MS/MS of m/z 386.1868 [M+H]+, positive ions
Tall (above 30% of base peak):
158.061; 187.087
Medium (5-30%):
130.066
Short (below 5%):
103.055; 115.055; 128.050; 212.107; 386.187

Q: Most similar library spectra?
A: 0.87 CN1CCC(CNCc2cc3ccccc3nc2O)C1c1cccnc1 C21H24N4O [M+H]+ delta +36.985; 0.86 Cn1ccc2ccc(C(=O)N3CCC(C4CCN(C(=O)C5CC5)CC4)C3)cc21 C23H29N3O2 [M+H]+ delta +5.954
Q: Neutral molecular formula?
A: C24H23N3O2
Q: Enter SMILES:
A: COc1ccc2[nH]cc(C3=CCN(Cc4cc5ccccc5[nH]c4=O)CC3)c2c1
Q: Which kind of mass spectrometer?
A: Bruker timsTOF Pro 2
Q: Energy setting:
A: 20/40/60 eV combined
Q: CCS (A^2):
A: 201.9
